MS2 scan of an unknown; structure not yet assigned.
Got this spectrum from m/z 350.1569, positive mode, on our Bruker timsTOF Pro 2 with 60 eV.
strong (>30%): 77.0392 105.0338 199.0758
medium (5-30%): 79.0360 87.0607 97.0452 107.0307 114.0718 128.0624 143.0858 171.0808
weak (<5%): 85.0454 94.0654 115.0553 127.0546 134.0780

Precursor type [M+H]+; M(neutral) = 350.1569 - 1.0073 = 349.1496 Da.
Candidates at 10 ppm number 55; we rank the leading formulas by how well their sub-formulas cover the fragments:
C19H21F2NO3 +1.9 ppm, 100%
C13H22F2N5O2P +4.9 ppm, 100%
C15H20FN7S +3.2 ppm, 96%
C22H20FNO2 +5.2 ppm, 96%
Fragment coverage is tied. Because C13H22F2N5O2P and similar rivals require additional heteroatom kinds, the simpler C19H21F2NO3 is chosen (+1.9 ppm; RDBE 9).
Fragment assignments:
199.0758 C13H11O2+, loss of C6H11F2NO
171.0808 C12H11O+, loss of C7H11F2NO2
143.0858 C11H11+, loss of C8H11F2NO3
128.0624 C10H8+, loss of C9H14F2NO3
105.0338 C7H5O+, loss of C12H17F2NO2
97.0452 C6H6F+, loss of C13H16FNO3
77.0392 C3H6FO+, loss of C16H16FNO2
Substructures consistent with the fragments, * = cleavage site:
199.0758 *C(=O)c1c(-c2ccccc2)oc(C)c1C
171.0808 *c1c(-c2ccccc2)oc(C)c1C
What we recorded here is 4-(difluoromethyl)-1-(4,5-dimethyl-2-phenylfuran-3-carbonyl)piperidin-4-ol, with formula C19H21F2NO3 and SMILES Cc1oc(-c2ccccc2)c(C(=O)N2CCC(O)(C(F)F)CC2)c1C.
